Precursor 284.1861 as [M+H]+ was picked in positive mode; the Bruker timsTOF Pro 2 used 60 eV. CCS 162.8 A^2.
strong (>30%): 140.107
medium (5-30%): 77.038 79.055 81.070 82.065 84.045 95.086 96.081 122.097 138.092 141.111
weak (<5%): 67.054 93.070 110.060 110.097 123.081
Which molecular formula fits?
C15H25NO4
What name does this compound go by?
3-{1-[2-(cyclopropylmethoxy)propanoyl]piperidin-2-yl}propanoic acid
In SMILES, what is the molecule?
CC(OCC1CC1)C(=O)N1CCCCC1CCC(=O)O
